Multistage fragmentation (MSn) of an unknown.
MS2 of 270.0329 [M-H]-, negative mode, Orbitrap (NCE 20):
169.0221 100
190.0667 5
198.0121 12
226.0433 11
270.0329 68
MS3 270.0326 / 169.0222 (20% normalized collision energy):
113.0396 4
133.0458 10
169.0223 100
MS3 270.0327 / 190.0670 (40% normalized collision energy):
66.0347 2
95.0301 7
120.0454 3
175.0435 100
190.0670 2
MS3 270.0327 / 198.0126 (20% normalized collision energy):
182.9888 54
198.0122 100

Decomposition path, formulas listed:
C12H10ClFNO3-, minus C3H3NO3 gives C9H7ClF-
C12H10ClFNO3-, minus CHClO2 gives C11H9FNO-
C12H10ClFNO3-, minus C3H4O2 gives C9H6ClFNO-
{"formula": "C12H11ClFNO3", "name": "2-(4-chloro-3-fluorophenyl)-1-methyl-5-oxopyrrolidine-3-carboxylic acid", "smiles": "CN1C(=O)CC(C(=O)O)C1c1ccc(Cl)c(F)c1"}
